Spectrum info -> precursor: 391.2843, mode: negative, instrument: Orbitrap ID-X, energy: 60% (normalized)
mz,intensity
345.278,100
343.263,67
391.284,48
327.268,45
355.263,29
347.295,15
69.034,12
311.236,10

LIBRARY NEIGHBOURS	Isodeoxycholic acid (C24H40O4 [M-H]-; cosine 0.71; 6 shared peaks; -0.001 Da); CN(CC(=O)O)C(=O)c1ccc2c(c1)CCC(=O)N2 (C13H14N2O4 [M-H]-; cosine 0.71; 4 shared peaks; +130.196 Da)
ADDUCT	[M-H]-
NEUTRAL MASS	392.2927
FORMULA	C24H40O4
FRAGMENTS	345.278 C23H37O2-, 343.263 C23H35O2-, 327.268 C23H35O-
NEUTRAL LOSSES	CH2O2 (formic acid (or H2O + CO)) to 345.278
NP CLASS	Terpenoids; Steroids
GROUPS	carboxylic acid; alcohol; steroid-type tetracycle
SMILES	CC(CCC(=O)O)C1CCC2C3CCC4CC(O)CCC4(C)C3CC(O)C12C
NAME	Deoxycholic acid
REPORTED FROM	Homo sapiens
